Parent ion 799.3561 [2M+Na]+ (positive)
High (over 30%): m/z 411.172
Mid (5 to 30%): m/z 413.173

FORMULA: C21H28N2O3S
INSTRUMENT: Bruker timsTOF Pro 2
COLLISION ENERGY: stepped 20/40/60 eV
CCS: 279.8
